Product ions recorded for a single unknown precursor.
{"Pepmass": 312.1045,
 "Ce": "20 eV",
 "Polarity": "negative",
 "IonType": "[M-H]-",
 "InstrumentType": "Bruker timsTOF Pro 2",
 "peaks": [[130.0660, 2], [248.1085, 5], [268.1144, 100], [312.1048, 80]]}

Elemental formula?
C18H16FNO3
SMILES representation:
O=C(O)c1ccc2c(c1)CCN(C(=O)c1ccc(CF)cc1)C2
